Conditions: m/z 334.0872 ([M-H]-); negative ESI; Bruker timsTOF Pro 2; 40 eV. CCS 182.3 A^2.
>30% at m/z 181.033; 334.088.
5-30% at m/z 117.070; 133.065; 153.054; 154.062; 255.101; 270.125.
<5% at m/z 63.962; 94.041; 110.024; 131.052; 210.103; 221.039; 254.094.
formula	C15H17N3O4S
groups	ester, methoxy, sulfonamide, benzene ring, pyrazole
smiles	COC(=O)c1cc(NS(=O)(=O)c2ccc3c(c2)CCC3)n(C)n1
name	methyl 5-(2,3-dihydro-1H-indene-5-sulfonamido)-1-methyl-1H-pyrazole-3-carboxylate
